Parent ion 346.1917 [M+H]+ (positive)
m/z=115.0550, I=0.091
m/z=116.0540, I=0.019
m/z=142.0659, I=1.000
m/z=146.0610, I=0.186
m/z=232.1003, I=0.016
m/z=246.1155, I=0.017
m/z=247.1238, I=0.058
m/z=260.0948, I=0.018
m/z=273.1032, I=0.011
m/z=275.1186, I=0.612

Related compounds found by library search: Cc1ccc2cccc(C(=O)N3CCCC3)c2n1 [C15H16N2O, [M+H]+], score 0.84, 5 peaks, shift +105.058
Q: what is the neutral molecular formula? C22H23N3O
Assigned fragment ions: 275.1186 C18H15N2O+; 146.0610 C9H8NO+; 142.0659 C10H8N+
Structure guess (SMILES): Cc1cccc(NCc2cnc3ccccc3c2)c1C(=O)N1CCCC1
Instrument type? Bruker timsTOF Pro 2
Which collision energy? 40 eV
CCS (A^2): 184.6
